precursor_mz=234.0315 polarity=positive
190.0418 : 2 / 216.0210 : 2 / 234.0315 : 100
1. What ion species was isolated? [M+H]+
2. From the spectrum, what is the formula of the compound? C12H8ClNO2
3. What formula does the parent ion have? C12H9ClNO2+
4. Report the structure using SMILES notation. O=C(O)c1cc(-c2ccccn2)ccc1Cl
5. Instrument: Orbitrap ID-X
6. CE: 20% (normalized)
